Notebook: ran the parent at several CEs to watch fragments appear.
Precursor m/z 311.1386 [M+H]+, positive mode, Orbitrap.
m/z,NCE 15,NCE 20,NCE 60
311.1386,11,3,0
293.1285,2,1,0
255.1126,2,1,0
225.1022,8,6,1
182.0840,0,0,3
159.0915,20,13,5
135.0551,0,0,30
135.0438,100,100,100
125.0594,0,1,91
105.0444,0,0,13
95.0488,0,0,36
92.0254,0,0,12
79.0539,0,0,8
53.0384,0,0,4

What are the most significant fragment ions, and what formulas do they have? 159.0915 C10H11N2+; 135.0551 C7H7N2O+; 135.0438 C8H7O2+; 105.0444 C6H5N2+; 95.0488 C6H7O+; 92.0254 C6H4O+. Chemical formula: C18H18N2O3. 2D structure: COc1cccc(C(=O)N2CC(C)C(=O)Nc3ccccc32)c1.
